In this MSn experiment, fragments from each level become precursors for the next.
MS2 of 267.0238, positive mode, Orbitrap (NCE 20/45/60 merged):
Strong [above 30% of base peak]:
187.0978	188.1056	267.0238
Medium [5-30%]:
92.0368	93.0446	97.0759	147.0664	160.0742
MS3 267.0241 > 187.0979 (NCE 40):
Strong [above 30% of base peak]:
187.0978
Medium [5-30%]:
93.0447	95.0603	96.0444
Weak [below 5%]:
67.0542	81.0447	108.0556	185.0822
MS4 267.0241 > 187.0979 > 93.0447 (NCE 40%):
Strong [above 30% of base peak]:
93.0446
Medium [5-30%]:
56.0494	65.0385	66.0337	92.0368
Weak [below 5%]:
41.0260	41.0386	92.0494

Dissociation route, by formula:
C10H12BrN4+ -(BrH)-> C10H11N4+ -(C5H6N2)-> C5H5N2+
Which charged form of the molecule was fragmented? [M+H]+. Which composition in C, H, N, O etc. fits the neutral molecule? C10H11BrN4. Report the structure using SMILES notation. c1(Br)c[nH]c(-c2nnc3n2CCCC3)c1.
